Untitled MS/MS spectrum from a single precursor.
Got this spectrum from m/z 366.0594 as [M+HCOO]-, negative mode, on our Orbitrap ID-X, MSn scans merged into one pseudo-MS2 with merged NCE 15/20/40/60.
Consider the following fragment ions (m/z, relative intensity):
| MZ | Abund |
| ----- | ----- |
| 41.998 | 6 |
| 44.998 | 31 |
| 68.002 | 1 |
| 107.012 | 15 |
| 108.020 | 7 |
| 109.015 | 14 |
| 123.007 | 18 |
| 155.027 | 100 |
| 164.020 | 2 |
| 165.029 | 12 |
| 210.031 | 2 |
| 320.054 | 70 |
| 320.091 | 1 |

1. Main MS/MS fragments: 320.054 C13H11ClN5O3-, 155.027 C8H8ClO-, 109.015 C3HN4O-
2. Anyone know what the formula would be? C13H12ClN5O3
3. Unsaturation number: 10
4. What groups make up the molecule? benzene ring, aryl chloride
5. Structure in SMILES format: Cc1cc(OCc2nc(-c3nonc3N)no2)cc(C)c1Cl
